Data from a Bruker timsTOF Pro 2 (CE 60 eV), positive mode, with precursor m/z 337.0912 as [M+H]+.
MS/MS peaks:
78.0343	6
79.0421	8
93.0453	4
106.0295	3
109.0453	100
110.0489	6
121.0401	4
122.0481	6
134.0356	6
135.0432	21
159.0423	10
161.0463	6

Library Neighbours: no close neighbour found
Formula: C15H11F3N4O2
Precursor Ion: C15H12F3N4O2+
Fragments: 161.0463 C7H5N4O+, 159.0423 C8H6F3+
Smiles: O=C(NC(c1ccccc1)C(F)(F)F)c1ccc2n[nH]c(=O)n2c1
